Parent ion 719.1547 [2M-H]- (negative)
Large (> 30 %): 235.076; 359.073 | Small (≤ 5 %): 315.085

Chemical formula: C14H20N2O5S2
What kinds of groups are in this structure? carboxylic acid; amide; sulfonamide; piperidine; thiophene
What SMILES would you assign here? CS(=O)(=O)N1CCC(N(CC(=O)O)C(=O)Cc2cccs2)CC1
MS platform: Bruker timsTOF Pro 2
Which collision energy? 40 eV
Collision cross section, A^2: 256.9
